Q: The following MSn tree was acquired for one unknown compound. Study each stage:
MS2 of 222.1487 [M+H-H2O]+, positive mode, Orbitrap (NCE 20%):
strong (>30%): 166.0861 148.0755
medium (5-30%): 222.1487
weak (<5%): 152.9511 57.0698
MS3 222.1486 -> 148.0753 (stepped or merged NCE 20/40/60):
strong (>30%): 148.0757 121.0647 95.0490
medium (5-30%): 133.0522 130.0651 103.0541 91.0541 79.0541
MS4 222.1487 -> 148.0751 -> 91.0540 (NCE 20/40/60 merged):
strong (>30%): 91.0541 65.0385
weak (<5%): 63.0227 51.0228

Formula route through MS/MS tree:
C13H20NO2+ -(C4H10O)-> C9H10NO+ -(C2H3NO)-> C7H7+
formula: C13H21NO3
name: Salbutamol
smiles: CC(C)(C)NCC(O)c1ccc(O)c(CO)c1
